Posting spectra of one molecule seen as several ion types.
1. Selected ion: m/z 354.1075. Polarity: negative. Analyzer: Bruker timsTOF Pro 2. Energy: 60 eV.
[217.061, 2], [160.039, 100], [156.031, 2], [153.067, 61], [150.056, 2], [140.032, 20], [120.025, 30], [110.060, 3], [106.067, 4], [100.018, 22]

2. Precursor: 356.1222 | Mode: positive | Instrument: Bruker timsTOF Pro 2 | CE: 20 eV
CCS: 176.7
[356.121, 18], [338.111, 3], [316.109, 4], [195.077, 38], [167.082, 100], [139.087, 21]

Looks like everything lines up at 355.1148 from 354.1075 as [M-H]-, 355.1149 from 356.1222 as [M+H]+ neutral.
{"formula": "C16H16F3N3O3", "fragments": "from the [M-H]- precursor, 160.039 C7H5F3N-; 153.067 C7H9N2O2-; 140.032 C7H4F2N-; 120.025 C7H3FN-; 100.018 C7H2N-", "smiles": "O=C(CN1C(=O)NC2(CCCC2)C1=O)Nc1ccccc1C(F)(F)F", "name": "2-{2,4-dioxo-1,3-diazaspiro[4.4]nonan-3-yl}-N-[2-(trifluoromethyl)phenyl]acetamide"}
